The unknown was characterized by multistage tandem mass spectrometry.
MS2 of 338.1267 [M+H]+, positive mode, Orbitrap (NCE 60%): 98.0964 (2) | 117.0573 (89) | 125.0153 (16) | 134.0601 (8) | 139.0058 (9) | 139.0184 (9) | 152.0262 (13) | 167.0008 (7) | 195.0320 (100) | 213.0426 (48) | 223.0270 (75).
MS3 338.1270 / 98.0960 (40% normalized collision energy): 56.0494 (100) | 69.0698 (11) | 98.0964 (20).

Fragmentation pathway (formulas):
C16H21ClN3O3+, minus C10H9ClN2O3 gives C6H12N+
Q: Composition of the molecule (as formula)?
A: C16H20ClN3O3
Q: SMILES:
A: CC1CCN(C(=O)c2cc(N3CCNC3=O)ccc2Cl)CC1O
Q: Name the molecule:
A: 1-[4-chloro-3-(3-hydroxy-4-methylpiperidine-1-carbonyl)phenyl]imidazolidin-2-one
